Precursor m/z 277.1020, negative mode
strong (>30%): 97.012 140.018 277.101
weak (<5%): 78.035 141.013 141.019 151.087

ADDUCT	[M-H]-
FORMULA	C14H18N2O2S
FRAGMENTS	140.018 C6H6NOS-; 97.012 C5H5S-
SMILES	CCC(NC(=O)c1ccc(C)s1)c1c(C)noc1C
INSTRUMENT	Bruker timsTOF Pro 2
COLLISION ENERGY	20 eV
CCS	168.4
